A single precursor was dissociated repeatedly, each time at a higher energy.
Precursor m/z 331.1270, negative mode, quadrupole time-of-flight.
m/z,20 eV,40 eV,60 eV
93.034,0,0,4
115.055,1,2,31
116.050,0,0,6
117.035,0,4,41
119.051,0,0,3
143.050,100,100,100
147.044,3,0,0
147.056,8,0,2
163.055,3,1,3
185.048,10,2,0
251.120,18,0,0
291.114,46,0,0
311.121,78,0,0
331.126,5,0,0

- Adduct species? [M-H]-
- Peak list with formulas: 311.121 C18H16FN2O2-; 291.114 C18H15N2O2-; 143.050 C10H7O-; 117.035 C8H5O-; 115.055 C9H7-
- Formula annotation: C18H18F2N2O2
- Translate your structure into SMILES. CC(NC(=O)C1Cc2ccccc2OC1C(F)F)c1cccnc1
- Identify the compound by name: (2RS,3RS)-2-(difluoromethyl)-N-[(1S)-1-(pyridin-3-yl)ethyl]-3,4-dihydro-2H-1-benzopyran-3-carboxamide
